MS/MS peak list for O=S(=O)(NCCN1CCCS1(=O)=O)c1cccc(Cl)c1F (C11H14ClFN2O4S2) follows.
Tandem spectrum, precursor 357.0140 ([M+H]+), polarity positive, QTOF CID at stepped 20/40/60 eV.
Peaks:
{"x": [84.0813, 108.9844, 120.0124, 128.9906, 134.0276, 144.9855, 148.0433, 156.9969, 192.9523, 235.9944, 357.0145], "intensity": [13, 18, 4, 84, 24, 3, 100, 35, 57, 70, 80]}
Ion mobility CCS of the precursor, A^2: 172.5
